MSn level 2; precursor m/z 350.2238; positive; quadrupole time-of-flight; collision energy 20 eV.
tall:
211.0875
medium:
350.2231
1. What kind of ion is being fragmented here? [M+H]+
2. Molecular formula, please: C22H27N3O
3. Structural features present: amide; nitrile; benzene ring; indole
4. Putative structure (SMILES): N#CCCCn1cc(C(=O)N(C2CCCCC2)C2CC2)c2ccccc21
